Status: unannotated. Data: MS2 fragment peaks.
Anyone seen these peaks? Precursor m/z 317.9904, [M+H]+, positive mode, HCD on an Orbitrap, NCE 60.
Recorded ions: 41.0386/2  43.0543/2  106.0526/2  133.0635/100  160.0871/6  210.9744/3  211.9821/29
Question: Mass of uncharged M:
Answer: 316.9834
Question: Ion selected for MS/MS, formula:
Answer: C10H13BrN3O2S+
Question: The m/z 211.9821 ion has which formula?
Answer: C7H7BrN3+
Question: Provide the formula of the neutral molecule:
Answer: C10H12BrN3O2S
Question: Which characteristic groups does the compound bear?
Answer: aniline nitrogen, benzene ring, imidazole, aryl bromide
Question: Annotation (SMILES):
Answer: CC(C)S(=O)(=O)n1c(N)nc2ccc(Br)cc21
